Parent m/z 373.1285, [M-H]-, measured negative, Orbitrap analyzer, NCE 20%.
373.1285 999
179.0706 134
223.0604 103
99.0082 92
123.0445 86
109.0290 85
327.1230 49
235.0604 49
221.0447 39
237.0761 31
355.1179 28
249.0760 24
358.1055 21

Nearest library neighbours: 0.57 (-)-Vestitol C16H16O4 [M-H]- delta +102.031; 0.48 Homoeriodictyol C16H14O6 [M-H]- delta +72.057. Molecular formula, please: C20H22O7. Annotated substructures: lactone, phenol, alcohol, methoxy, benzene ring. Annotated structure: COc1cc(CC2COC(=O)C2(O)Cc2ccc(O)c(OC)c2)ccc1O. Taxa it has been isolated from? Wikstroemia indica, Trachelospermum axillare, Bupleurum salicifolium, among others.
